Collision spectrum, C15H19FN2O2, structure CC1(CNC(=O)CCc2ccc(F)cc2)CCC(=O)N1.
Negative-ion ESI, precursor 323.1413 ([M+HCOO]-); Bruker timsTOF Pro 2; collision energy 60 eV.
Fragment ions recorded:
* 96.046[5]
* 98.060[4]
* 111.058[18]
* 121.046[31]
* 125.072[9]
* 127.088[100]
* 149.040[30]
* 166.068[20]
Collision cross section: 176.9
